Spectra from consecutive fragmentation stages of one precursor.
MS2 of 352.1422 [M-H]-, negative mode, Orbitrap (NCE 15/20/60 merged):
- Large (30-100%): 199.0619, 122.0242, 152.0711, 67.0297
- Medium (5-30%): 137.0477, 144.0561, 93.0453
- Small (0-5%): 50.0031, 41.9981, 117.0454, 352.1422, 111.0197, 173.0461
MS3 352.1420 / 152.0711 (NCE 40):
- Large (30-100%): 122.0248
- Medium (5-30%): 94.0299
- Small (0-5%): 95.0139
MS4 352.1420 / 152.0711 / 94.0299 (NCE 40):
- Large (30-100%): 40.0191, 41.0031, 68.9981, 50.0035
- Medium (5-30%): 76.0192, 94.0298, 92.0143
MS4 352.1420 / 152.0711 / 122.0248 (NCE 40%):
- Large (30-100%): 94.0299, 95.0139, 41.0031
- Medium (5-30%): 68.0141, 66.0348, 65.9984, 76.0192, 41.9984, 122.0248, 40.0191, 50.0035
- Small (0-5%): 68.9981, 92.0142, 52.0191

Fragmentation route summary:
C18H18N5O3-, minus C10H8N4O gives C8H10NO2-, minus C3H6O gives C5H4NO-
C18H18N5O3-, minus C10H8N4O gives C8H10NO2-, minus C2H6 gives C6H4NO2-
Q: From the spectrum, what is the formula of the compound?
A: C18H19N5O3
Q: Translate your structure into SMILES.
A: COc1ccc(OC)c(NC(=O)NCc2cccnc2-n2ccnc2)c1
